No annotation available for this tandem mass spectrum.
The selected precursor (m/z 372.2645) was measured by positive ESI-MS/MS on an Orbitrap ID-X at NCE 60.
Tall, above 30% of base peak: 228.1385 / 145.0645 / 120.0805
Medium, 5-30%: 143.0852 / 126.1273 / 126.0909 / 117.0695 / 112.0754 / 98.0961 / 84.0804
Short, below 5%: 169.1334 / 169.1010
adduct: [M+H]+
formula: C22H33N3O2
groups: amide, tertiary amine, benzene ring, piperidine, pyrrolidine
smiles: c1cc(C(CC(=O)N2CCCC2CN2CCCCC2)NC(C)=O)ccc1C
